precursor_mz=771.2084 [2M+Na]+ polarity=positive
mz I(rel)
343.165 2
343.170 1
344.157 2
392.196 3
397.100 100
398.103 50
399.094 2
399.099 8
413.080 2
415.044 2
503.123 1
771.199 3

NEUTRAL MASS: 374.1100
FORMULA: C19H19FN2O3S
INSTRUMENT: Bruker timsTOF Pro 2
COLLISION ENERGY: 20 eV
CCS: 244.2
